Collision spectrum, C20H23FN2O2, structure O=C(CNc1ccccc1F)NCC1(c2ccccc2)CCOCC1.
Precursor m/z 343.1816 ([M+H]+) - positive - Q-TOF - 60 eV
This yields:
77.039(44%) (C6H5+); 91.055(30%) (C7H7+); 96.037(2%) (C6H5F+); 97.045(3%) (C6H6F+); 104.050(3%) (C7H6N+); 115.055(3%); 124.056(100%) (C7H7FN+); 128.063(8%) (C10H8+); 129.070(16%) (C10H9+); 131.086(4%) (C10H11+); 141.071(3%); 142.078(4%) (C11H10+)
CCS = 183.8
